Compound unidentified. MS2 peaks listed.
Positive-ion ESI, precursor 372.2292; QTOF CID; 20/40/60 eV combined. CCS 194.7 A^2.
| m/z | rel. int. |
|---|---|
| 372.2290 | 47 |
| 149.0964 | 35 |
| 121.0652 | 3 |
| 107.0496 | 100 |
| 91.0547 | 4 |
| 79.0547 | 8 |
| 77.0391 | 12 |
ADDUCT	[M+H]+
PRECURSOR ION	C21H30N3O3+
FORMULA	C21H29N3O3
GROUPS	methoxy, tertiary amine, benzene ring, piperidine
SMILES	COC1(c2nc(C3CC3)no2)CCN(Cc2ccccc2OC(C)C)CC1
